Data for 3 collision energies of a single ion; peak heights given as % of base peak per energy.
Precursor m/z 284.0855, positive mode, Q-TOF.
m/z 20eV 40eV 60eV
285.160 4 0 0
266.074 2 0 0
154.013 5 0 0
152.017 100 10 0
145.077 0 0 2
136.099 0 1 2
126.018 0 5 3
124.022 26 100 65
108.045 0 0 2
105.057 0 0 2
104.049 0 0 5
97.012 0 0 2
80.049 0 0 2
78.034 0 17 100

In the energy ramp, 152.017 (C7H6NOS+) starts as the base peak and 78.034 (C5H4N+) ends as it.
adduct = [M+H]+
fragments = 152.017 C7H6NOS+; 124.022 C6H6NS+; 78.034 C5H4N+
formula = C15H13N3OS
smiles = N#CCc1ccc(NC(=O)CSc2ccccn2)cc1
